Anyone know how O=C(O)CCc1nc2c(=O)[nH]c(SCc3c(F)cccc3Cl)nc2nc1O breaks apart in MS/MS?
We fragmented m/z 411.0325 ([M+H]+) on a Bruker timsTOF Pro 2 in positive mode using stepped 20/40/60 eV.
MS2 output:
strong (>30%): 143.006 [C7H5ClF+]
medium (5-30%): 107.030 [C7H4F+] 393.022 [C16H11ClFN4O3S+]
weak (<5%): 116.990 135.043 136.058
Ion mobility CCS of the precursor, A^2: 198.7
